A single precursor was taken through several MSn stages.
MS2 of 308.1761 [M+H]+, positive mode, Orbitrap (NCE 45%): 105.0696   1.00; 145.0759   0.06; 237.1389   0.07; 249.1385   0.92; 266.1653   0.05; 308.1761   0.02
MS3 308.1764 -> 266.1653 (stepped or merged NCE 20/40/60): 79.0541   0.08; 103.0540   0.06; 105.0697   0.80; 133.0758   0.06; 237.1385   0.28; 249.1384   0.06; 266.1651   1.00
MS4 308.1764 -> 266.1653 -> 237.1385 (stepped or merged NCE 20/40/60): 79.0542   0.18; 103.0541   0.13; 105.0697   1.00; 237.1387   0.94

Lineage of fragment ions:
C19H22N3O+ -(C2H2O)-> C17H20N3+ -(CH3N)-> C16H17N2+
1. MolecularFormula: C19H21N3O
2. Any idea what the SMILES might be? CC(=O)NCCc1nc2ccccc2n1CCc1ccccc1
